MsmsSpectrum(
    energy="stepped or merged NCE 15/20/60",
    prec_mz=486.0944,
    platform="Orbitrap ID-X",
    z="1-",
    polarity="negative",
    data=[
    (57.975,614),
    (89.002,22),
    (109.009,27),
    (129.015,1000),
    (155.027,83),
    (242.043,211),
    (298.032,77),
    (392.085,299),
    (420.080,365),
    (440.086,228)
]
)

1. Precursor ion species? [M+HCOO]-
2. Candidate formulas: C12H22ClF2N3O10 (0.0 ppm), C22H17F2N3O3S (+0.7 ppm), C18H21F5NO2PS (+2.5 ppm), C15H14F3N9O2S (+4.2 ppm); 139 CHNOPSFCl formulas within 5 ppm
3. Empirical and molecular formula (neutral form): C22H17F2N3O3S
4. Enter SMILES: Cc1nc2scc(-c3cccc(NC(=O)COc4ccc(F)cc4F)c3)n2c(=O)c1C
